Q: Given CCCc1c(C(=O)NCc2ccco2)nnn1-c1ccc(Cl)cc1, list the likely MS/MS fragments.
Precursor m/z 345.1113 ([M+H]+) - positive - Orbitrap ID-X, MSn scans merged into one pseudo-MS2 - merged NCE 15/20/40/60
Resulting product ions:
53.038 12 "C4H5+" | 81.033 100 "C5H5O+" | 138.010 3 | 180.057 7 | 266.069 4 | 277.085 4 "C13H14ClN4O+"
